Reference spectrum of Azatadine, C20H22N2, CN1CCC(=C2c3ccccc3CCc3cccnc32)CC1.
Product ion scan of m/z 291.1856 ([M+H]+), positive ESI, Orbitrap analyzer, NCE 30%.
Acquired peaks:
strong (>30%): 248.1439 [C18H18N+] 260.1441 [C19H18N+]
medium (5-30%): 44.0494 [C2H6N+] 233.1207 [C17H15N+] 245.1205 [C18H15N+]
weak (<5%): 291.1866 [C20H23N2+]
